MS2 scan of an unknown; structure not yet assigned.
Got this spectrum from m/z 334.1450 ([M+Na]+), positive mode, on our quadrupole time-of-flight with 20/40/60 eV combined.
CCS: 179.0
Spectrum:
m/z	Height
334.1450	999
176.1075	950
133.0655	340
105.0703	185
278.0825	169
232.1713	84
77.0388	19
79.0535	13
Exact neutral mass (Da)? 311.1555
What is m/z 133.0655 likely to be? C9H9O+
What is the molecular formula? C16H25NO3S
Elucidated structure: Cc1cccc(C(=O)N(CCS(C)(=O)=O)C(C)(C)C)c1C
